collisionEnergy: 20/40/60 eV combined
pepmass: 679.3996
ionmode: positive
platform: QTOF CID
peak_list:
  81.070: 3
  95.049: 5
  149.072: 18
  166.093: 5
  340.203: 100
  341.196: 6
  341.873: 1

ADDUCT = [2M+H]+
NEUTRAL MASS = 339.1947
FORMULA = C20H25N3O2
FRAGMENTS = 340.203 C20H26N3O2+, 149.072 C8H9N2O+, 95.049 C6H7O+, 81.070 C6H9+
RDBE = 10
GROUPS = amide; benzene ring; pyrazole
SMILES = c1(C(=O)NC2CCC(Oc3ccccc3)CC2)cc2n(n1)CCCC2
